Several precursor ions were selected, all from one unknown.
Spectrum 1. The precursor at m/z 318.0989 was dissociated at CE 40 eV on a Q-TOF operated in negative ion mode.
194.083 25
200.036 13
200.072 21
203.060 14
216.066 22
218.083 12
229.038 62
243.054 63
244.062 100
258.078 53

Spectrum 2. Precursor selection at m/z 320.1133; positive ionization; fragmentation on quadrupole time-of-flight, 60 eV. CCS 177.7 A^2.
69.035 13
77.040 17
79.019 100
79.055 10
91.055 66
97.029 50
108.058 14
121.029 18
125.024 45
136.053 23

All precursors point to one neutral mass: 319.1062 from 318.0989 as [M-H]-; 319.1060 from 320.1133 as [M+H]+.
FORMULA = C16H17NO6
FRAGMENTS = from the [M+H]+ precursor, 136.053 C8H8O2+; 125.024 C6H5O3+; 97.029 C5H5O2+; 91.055 C7H7+; 79.019 C5H3O+
SMILES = c1cc(C(=O)O)oc1CNC(=O)c1cc(OC)c(C)c(OC)c1
